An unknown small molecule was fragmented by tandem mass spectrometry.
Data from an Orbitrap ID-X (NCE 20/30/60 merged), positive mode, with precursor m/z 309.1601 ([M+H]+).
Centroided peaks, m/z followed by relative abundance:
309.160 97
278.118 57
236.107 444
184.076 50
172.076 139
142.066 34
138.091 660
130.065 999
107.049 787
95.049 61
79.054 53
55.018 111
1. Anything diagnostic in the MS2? 130.065 = indolylmethyl (quinolinium)
2. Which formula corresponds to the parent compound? C19H20N2O2
3. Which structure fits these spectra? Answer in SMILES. CN(Cc1cccc(O)c1)C(=O)CCc1c[nH]c2ccccc12
